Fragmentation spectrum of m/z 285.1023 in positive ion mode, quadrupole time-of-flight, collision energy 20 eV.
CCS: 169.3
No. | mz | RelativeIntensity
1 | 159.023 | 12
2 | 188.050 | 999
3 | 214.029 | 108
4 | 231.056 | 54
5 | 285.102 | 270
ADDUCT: [M+H]+
NEUTRAL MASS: 284.0943
CANDIDATE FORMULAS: C11H16N4O3S (+2.5 ppm), C9H18FN2O5P (+4.5 ppm), C17H17O2P (-5.6 ppm), C18H17ClO (-6.2 ppm); 32 CHNOPSFCl formulas within 10 ppm
FORMULA: C11H16N4O3S
GROUPS: sulfonamide, urea, pyridine
SMILES: CNS(=O)(=O)c1ccc(NC(=O)NC2CCC2)nc1
